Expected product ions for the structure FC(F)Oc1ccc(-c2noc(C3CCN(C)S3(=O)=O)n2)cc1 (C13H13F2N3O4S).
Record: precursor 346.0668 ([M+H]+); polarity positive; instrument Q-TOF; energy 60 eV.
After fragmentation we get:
strong (>30%): 185.0527 [C8H7F2N2O+] 135.0560 95.0300
medium (5-30%): 143.0313 [C7H5F2O+] 123.0358 118.0536 115.0360 [C6H5F2+] 108.0449 98.0606 93.0340 [C6H5O+] 92.0262 75.0236 74.0157 70.0663 [C4H8N+]
weak (<5%): 171.0368 80.0508
